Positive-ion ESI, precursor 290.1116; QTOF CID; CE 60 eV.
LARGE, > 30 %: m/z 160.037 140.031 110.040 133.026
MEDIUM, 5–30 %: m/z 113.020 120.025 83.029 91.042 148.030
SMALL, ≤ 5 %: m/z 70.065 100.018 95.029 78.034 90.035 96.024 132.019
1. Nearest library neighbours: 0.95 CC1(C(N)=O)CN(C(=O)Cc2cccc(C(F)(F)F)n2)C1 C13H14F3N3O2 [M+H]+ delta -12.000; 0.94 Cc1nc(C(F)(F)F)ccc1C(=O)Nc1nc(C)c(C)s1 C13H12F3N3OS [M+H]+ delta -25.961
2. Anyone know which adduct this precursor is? [M+H]+
3. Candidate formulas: C12H14F3N3O2 (+1.8 ppm), C9H15F4N3O3 (-2.2 ppm), C9H21ClFN3O2S (+5.6 ppm), C14H15N3O4 (-6.7 ppm), C14H21ClFNS (-8.3 ppm); 27 CHNOPSFCl formulas within 10 ppm
4. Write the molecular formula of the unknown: C12H14F3N3O2
5. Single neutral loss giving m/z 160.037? C5H10N2O2
6. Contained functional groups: alcohol, urea, pyridine, trifluoromethyl
7. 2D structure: O=C(NCc1cccc(C(F)(F)F)n1)NC1CC1CO
